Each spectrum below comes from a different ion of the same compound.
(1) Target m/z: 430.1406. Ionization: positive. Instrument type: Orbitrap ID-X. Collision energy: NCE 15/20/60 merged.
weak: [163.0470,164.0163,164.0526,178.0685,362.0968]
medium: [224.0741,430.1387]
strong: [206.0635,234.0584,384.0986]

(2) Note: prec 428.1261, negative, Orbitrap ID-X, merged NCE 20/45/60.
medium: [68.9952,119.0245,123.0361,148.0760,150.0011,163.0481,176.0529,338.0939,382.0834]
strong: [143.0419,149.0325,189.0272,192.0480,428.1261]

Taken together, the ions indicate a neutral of 429.1333 from 430.1406 as [M+H]+, 429.1334 from 428.1261 as [M-H]-.
{"formula": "C19H22F3N3O3S", "fragments": "from the [M-H]- precursor, 382.0834 C17H15F3N3O2S-; 163.0481 C6H6F3N2-; 149.0325 C5H4F3N2-; 143.0419 C6H5F2N2-; 68.9952 CF3-", "smiles": "CCOC(=O)c1c(NC(=O)Cn2nc(C(F)(F)F)cc2C)sc2c1CCC(C)C2"}
